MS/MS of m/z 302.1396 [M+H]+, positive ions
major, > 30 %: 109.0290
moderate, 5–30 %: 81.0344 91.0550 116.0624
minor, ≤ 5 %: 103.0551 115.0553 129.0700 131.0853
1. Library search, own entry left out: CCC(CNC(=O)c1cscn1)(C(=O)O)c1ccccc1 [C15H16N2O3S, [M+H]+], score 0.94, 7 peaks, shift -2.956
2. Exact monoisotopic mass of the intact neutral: 301.1314
3. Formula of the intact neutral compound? C17H19NO4
4. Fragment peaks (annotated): 116.0624 C9H8+; 109.0290 C6H5O2+; 91.0550 C7H7+; 81.0344 C5H5O+
5. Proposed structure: CCC(CNC(=O)c1coc(C)c1)(C(=O)O)c1ccccc1
6. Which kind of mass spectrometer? Bruker timsTOF Pro 2
7. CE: 60 eV
8. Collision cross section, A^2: 166.2
